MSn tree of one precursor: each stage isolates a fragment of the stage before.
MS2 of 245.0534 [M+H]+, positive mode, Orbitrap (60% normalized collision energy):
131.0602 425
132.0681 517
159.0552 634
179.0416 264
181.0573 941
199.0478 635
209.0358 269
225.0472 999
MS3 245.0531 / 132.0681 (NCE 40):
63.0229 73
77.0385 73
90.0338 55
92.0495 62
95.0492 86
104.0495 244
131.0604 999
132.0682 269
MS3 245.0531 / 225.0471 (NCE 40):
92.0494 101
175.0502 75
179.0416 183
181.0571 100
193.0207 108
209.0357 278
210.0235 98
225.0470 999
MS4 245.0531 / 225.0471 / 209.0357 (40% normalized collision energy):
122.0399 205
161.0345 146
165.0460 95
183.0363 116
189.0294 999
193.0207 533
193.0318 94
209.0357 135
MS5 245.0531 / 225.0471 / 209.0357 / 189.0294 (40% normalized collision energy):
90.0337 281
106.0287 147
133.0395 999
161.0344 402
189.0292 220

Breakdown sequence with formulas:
C10H8F3N2O2+, minus C2F3O2 gives C8H8N2+
C10H8F3N2O2+, minus FH gives C10H7F2N2O2+
Top-ranked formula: C10H7F3N2O2. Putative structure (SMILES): Cn1c(C(F)(F)F)nc2cc(C(=O)O)ccc21.
